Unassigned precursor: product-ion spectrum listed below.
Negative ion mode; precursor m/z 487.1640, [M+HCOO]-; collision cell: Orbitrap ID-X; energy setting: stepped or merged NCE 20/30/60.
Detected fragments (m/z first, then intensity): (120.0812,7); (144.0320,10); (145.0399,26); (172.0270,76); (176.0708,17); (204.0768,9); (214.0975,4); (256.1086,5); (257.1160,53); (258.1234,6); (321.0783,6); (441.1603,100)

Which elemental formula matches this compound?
C22H26N4O4S
Known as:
N,2-DIMETHYL-N-(4-METHYLPHENYL)-5-[4-(PIPERIDINE-1-CARBONYL)-1H-PYRAZOL-5-YL]FURAN-3-SULFONAMIDE
Structure, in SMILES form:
Cc1ccc(N(C)S(=O)(=O)c2cc(-c3[nH]ncc3C(=O)N3CCCCC3)oc2C)cc1
